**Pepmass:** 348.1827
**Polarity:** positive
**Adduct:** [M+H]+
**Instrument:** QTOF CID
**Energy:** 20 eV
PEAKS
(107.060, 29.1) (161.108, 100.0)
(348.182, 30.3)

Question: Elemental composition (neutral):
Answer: C20H21N5O
Question: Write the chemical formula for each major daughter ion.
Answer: 161.108 C10H13N2+; 107.060 C6H7N2+
Question: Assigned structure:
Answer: CN(C(=O)c1cnc2ccccc2n1)C1CCN(c2ccccn2)CC1
